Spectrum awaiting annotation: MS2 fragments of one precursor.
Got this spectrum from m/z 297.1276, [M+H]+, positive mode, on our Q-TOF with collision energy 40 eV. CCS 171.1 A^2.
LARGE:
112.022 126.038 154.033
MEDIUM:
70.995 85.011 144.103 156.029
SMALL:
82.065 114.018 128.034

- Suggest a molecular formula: C14H20N2O3S
- Annotation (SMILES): Cc1nc(CCC(=O)N2CCC(CC(=O)O)CC2)cs1
